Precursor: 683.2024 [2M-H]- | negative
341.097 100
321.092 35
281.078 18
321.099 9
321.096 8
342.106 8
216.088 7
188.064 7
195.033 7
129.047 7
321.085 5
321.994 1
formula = C13H13F3N6O2
precursor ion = C26H25F6N12O4-
rdbe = 9
smiles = CC(NC(=O)c1ccnc(-n2cncn2)c1)C(=O)NCC(F)(F)F
instrument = Bruker timsTOF Pro 2
collision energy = 40 eV
ccs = 240.3
